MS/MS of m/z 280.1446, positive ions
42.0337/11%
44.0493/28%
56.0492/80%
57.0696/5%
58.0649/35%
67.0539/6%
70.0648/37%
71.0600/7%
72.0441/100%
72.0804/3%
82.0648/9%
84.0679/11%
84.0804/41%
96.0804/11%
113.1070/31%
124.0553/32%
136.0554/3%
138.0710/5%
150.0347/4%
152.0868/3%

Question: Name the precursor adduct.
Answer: [M+H]+
Question: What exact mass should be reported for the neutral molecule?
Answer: 279.1383
Question: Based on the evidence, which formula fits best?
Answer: C14H18FN3O2
Question: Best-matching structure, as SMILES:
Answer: CCC1C(=O)NCCN1CC(=O)Nc1cccc(F)c1
Question: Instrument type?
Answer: Orbitrap ID-X
Question: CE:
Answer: NCE 60%
